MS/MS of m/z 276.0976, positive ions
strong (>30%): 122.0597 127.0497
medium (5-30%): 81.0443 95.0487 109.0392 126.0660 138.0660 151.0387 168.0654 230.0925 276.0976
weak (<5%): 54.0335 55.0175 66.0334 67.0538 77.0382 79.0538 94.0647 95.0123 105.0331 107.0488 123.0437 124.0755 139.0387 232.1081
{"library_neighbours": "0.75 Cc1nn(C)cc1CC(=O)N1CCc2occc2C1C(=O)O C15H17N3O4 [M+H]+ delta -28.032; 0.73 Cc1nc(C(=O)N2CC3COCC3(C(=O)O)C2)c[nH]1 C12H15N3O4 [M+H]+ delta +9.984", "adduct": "[M+H]+", "formula": "C13H13N3O4", "groups": "carboxylic acid; amide; furan; imidazole", "smiles": "C1CN(C(=O)c2cnc(C)[nH]2)C(C(=O)O)c2ccoc21", "name": "5-(2-methyl-1H-imidazole-4-carbonyl)-4H,5H,6H,7H-furo[3,2-c]pyridine-4-carboxylic acid", "instrument": "Orbitrap ID-X", "collision_energy": "stepped or merged NCE 20/30/60"}
